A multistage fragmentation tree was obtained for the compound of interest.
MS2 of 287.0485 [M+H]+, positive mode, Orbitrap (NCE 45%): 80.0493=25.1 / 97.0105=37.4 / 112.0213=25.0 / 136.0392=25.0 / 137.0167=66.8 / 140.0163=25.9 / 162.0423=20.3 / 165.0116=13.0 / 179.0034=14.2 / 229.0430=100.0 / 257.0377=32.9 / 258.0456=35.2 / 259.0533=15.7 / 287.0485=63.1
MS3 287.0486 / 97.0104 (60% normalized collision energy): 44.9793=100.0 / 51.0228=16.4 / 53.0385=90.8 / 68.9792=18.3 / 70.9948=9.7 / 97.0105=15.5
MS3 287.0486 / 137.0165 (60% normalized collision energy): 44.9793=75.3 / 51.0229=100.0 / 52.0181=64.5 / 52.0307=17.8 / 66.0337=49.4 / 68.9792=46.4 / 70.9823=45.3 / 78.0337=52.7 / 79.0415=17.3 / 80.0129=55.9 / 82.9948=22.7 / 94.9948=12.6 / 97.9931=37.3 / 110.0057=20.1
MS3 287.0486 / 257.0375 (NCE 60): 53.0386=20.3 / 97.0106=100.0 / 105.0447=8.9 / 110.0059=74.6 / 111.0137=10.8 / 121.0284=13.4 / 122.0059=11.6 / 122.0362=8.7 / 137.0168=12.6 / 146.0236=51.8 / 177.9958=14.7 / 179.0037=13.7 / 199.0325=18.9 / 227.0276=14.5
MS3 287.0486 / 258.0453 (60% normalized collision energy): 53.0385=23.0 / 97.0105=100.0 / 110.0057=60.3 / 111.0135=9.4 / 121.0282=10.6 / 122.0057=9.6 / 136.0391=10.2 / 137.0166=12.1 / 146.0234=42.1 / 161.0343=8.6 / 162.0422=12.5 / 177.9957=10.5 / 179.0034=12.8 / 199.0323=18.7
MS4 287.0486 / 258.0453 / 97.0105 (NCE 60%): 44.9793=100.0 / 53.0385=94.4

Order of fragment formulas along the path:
C14H11N2O3S+, minus C8H6O3 gives C6H5N2S+
C14H11N2O3S+, minus CH2O gives C13H9N2O2S+
C14H11N2O3S+, minus CHO gives C13H10N2O2S+
Question: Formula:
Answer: C14H10N2O3S
Question: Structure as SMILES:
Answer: c1cc(Nc2nc(-c3ccoc3)cs2)cc2c1OCO2
